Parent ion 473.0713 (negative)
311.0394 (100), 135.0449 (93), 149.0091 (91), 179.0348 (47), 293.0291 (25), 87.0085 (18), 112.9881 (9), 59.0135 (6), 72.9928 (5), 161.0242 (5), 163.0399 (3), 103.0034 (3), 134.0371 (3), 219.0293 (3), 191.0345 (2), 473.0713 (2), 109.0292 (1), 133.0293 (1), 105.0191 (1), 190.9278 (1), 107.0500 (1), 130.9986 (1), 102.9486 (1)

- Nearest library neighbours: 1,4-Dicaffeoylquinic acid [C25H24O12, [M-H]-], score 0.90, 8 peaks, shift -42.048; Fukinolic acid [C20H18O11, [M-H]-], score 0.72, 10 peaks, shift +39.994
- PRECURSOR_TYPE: [M-H]-
- Neutral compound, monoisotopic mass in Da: 474.0798
- Formulas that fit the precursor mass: C18H16FN8O3PS (-0.4 ppm), C22H18O12 (-2.6 ppm), C15H18N6O10S (-4.1 ppm), C26H19Cl2F3O (+4.4 ppm); 232 CHNOPSFCl formulas within 5 ppm
- What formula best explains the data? C22H18O12
- Calc. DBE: 14
- Ontology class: Carboxylic acids and derivatives / Tetracarboxylic acids and derivatives
- NP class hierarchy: Shikimates and Phenylpropanoids > Phenylpropanoids (C6-C3) > Cinnamic acids and derivatives
- Output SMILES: O=C(C=Cc1ccc(O)c(O)c1)OC(C(=O)O)C(OC(=O)C=Cc1ccc(O)c(O)c1)C(=O)O
- What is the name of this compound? Chicoric acid
- Which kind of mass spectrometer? Orbitrap ID-X
- Collision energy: NCE 15/20/60 merged
